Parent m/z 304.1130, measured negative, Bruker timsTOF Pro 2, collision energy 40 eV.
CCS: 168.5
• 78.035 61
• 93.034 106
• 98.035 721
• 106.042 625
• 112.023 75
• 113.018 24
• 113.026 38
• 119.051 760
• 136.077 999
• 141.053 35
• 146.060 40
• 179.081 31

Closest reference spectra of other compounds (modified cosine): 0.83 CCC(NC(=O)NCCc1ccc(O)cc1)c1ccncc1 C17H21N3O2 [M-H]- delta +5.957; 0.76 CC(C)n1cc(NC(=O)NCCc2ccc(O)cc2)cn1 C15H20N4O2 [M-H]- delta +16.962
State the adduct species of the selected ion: [M-H]-
Candidate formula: C15H19N3O2S
Formula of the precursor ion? C15H18N3O2S-
Write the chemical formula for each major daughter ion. 179.081 C9H11N2O2-; 146.060 C9H8NO-; 136.077 C8H10NO-; 119.051 C8H7O-; 112.023 C5H6NS-; 93.034 C6H5O-
From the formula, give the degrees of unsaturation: 8
Top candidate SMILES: CCc1cnc(CNC(=O)NCCc2ccc(O)cc2)s1
